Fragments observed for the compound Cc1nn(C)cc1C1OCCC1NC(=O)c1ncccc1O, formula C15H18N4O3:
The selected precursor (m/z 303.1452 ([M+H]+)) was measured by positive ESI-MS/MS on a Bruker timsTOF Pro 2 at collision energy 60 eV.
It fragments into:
# intense (> 30 %)
94.030 / 109.077
# moderate (5–30 %)
80.051 / 86.061 / 94.066 / 97.077 / 123.093 / 132.069
